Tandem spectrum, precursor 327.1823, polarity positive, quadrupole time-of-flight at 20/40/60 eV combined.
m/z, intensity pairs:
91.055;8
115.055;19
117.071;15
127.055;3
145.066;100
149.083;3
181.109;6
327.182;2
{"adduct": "[M+H]+", "formula": "C18H22N4O2", "smiles": "COC1CC(c2nc(C)n[nH]2)N(CC2=Cc3ccccc3OC2)C1", "name": "5-[(2S,4R)-1-[(2H-chromen-3-yl)methyl]-4-methoxypyrrolidin-2-yl]-3-methyl-1H-1,2,4-triazole"}
